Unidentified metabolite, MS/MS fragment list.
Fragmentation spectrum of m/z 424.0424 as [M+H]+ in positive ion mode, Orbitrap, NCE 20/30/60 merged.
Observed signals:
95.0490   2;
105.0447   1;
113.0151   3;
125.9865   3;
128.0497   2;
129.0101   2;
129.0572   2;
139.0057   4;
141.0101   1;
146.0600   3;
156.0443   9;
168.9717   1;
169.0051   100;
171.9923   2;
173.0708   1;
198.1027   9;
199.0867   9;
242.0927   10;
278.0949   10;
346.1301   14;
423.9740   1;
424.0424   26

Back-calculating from [M+H]+, 424.0424 - 1.0073 yields a neutral mass of 423.0351 Da.
Elemental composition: C18H19BrClN3O2, +0.5 ppm, RDBE 10.
Candidate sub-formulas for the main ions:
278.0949 C15H17ClNO2+, loss of C3H3BrN2
169.0051 C8H6ClO2+, loss of C10H14BrN3
125.9865 C6H3ClO+, loss of C12H17BrN3O
Confirmed: COc1ccc(Cl)cc1C(=O)N1C2CCC1CC(n1cc(Br)cn1)C2 (C18H19BrClN3O2).
